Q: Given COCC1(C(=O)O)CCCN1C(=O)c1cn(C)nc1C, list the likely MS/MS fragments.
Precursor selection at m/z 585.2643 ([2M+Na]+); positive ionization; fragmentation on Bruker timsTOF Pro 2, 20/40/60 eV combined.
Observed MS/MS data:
intense at m/z 304.1278 [C13H19N3NaO4+].
moderate at m/z 136.0739 [C6H11NNaO+].
faint at m/z 163.0482 242.0903 [C11H13N3NaO2+].
CCS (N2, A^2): 285.0
